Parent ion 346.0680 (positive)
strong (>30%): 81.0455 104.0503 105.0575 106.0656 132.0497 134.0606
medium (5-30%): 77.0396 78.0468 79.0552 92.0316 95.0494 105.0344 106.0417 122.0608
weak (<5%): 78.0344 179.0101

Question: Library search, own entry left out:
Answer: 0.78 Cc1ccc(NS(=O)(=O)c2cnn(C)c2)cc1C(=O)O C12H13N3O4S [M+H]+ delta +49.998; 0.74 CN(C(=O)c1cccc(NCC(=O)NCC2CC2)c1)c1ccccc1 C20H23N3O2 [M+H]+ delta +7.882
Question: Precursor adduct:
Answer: [M+H]+
Question: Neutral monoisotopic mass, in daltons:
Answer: 345.0595
Question: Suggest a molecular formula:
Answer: C13H13F2N3O4S
Question: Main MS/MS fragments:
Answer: 106.0656 C7H8N+, 105.0575 C7H7N+, 95.0494 C6H7O+
Question: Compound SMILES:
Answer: n1cc(S(=O)(=O)Nc2ccc(C(=O)O)c(C)c2)cn1CC(F)F
Question: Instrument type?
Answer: Bruker timsTOF Pro 2
Question: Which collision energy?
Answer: 60 eV
